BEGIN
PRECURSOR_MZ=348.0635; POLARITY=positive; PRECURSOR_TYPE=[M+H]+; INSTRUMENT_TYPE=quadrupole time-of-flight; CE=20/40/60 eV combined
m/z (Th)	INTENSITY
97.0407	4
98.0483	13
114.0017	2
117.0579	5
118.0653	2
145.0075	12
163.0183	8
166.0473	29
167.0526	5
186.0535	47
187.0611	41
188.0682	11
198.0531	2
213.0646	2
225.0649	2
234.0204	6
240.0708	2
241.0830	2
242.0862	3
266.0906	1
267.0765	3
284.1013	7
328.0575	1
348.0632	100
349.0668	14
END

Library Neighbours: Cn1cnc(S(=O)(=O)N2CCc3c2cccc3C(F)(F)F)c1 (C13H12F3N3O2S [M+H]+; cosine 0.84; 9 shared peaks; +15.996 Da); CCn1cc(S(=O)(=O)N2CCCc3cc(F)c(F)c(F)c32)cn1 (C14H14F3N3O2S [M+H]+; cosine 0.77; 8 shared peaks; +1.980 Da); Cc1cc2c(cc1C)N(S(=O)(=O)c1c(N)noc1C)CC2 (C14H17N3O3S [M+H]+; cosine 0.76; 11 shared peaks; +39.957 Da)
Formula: C13H12F3N3O3S
Fragments: 234.0204 C9H7F3NOS+, 186.0535 C9H7F3N+, 98.0483 C4H6N2O+
Groups: aniline nitrogen, sulfonamide, benzene ring, trifluoromethyl
Smiles: Cc1onc(N)c1S(=O)(=O)N1CCc2c1cccc2C(F)(F)F
